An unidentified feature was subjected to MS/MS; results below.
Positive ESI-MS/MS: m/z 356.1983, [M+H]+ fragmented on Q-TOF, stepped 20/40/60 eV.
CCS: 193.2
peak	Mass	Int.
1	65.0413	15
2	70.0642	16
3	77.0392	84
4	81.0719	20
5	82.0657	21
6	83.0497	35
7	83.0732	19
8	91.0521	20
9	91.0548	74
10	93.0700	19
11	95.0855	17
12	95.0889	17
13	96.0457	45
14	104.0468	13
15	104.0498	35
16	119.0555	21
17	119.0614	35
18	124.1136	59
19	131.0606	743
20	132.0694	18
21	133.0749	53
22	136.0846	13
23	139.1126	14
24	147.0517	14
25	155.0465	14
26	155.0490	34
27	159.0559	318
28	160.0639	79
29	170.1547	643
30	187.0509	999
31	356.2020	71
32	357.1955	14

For [M+H]+ the neutral molecule weighs 356.1983 - 1.0073 = 355.1910.
The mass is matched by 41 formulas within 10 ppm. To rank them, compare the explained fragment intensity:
C20H25N3O3 +4.0 ppm, 97%
C13H25N9OS +2.1 ppm, 94%
C15H26ClN7O +6.4 ppm, 85%
Most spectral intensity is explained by C20H25N3O3; it sits at +4.0 ppm with RDBE 10.
Major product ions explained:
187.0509 C10H7N2O2+, loss of C10H19NO
170.1547 C10H20NO+, loss of C10H6N2O2
160.0639 C9H8N2O+, loss of C11H18NO2
159.0559 C9H7N2O+, loss of C11H19NO2
133.0749 C8H9N2+, loss of C12H17NO3
131.0606 C8H7N2+, loss of C12H19NO3
124.1136 C8H14N+, loss of C12H12N2O3
91.0548 C7H7+, loss of C13H19N3O3
77.0392 C6H5+, loss of C14H21N3O3; phenyl
Substructures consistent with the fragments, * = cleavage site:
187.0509 *C(=O)Cn1c(=O)cnc2ccccc21
170.1547 *N(C)C1CC(OCC)C12CCC2
160.0639 *Cn1c(=O)cnc2ccccc21
159.0559 *Cn1c(=O)cnc2ccccc21
Identified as CCOC1CC(N(C)C(=O)Cn2c(=O)cnc3ccccc32)C12CCC2 (molecular formula C20H25N3O3).
